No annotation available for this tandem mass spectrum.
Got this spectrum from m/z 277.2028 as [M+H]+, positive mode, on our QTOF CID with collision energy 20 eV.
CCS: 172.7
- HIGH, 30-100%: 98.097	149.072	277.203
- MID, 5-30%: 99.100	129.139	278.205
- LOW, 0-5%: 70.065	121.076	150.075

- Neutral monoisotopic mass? 276.1950
- Formula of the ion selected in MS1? C15H25N4O+
- Which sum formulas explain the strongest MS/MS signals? 149.072 C8H9N2O+; 129.139 C7H17N2+; 121.076 C7H9N2+; 98.097 C6H12N+
- Interpret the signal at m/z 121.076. C7H9N2+
- what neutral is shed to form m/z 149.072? C7H16N2
- Formula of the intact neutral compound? C15H24N4O
- What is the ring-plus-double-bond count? 6
- What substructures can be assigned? amide; tertiary amine; piperidine; pyrazole
- Best-matching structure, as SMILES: CN1CCC(N(C)C(=O)C2CC2c2cnn(C)c2)CC1
